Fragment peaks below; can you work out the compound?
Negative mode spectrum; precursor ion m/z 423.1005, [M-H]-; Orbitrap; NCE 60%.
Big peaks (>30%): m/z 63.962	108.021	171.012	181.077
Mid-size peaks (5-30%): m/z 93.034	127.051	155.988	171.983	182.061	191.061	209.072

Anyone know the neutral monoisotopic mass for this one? 424.1093
What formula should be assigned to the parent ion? C22H19N2O5S-
Key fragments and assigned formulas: 181.077 C12H9N2-; 171.012 C7H7O3S-; 155.988 C6H4O3S-; 93.034 C6H5O-; 63.962 O2S-
Which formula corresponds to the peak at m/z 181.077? C12H9N2-
Identify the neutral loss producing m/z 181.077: C10H10O5S
Anyone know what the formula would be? C22H20N2O5S
DBE: 14
Any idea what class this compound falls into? Benzene and substituted derivatives / Sulfanilides
What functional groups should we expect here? amide, methoxy, sulfonamide, benzene ring, pyridine
Compound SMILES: COc1ccc(S(=O)(=O)N(C(C)=O)c2ccccc2C=Cc2cc[n+]([O-])cc2)cc1
